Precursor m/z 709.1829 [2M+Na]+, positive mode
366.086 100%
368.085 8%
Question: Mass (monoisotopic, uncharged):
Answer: 343.0966
Question: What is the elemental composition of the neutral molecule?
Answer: C15H16F3N3OS
Question: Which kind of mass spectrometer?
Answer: Bruker timsTOF Pro 2
Question: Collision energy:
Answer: 20 eV
Question: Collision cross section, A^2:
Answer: 242.7
